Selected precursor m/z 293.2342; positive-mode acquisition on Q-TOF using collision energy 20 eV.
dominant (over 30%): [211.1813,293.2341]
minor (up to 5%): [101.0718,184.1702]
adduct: [M+H]+
neutral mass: 292.2263
formula: C16H28N4O
fragments: 211.1813 C12H23N2O+; 101.0718 C4H9N2O+
smiles: Cc1nccn1CCCNC(=O)NC(C)C1CCCCC1
